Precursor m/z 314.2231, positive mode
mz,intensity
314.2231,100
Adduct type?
[M+H]+
Anyone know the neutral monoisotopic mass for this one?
313.2154
MolecularFormula:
C19H27N3O
Instrument:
Orbitrap ID-X
Which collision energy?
NCE 20
